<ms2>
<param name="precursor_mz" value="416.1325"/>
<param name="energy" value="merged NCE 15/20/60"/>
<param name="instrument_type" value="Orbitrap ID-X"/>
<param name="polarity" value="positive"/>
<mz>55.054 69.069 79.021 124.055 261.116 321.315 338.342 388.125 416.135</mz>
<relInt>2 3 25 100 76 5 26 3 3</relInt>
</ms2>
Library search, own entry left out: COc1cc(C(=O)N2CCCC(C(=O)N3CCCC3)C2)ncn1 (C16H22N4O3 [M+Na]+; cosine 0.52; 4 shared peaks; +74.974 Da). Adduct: [M+H]+. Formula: C22H22FNO4S. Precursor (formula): C22H23FNO4S+. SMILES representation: Cc1ccc(S(=O)(=O)N(CC(O)COc2ccccc2)c2ccc(F)cc2)cc1.
